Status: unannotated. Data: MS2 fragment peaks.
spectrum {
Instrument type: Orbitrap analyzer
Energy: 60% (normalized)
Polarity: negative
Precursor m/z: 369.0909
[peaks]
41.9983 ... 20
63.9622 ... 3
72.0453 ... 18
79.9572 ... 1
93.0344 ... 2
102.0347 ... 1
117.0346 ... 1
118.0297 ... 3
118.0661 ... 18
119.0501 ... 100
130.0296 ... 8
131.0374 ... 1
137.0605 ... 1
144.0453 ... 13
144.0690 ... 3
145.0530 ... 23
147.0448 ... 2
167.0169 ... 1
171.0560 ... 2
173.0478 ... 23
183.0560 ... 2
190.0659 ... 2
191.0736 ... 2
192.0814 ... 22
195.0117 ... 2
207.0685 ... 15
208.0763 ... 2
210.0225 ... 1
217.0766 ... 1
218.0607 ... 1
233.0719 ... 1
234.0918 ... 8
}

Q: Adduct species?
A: [M-H]-
Q: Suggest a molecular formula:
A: C19H18N2O4S
Q: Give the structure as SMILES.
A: CCC(=O)NS(=O)(=O)c1ccc(-c2c(-c3ccccc3)noc2C)cc1
Q: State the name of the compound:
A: Parecoxib
